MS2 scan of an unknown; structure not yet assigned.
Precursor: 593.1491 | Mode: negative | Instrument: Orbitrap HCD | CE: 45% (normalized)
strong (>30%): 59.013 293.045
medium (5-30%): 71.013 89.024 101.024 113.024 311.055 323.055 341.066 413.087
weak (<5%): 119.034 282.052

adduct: [M-H]-
formula: C27H30O15
name: Meloside A
smiles: O=c1cc(-c2ccc(O)cc2)oc2cc(O)c(C3OC(CO)C(O)C(O)C3OC3OC(CO)C(O)C(O)C3O)c(O)c12
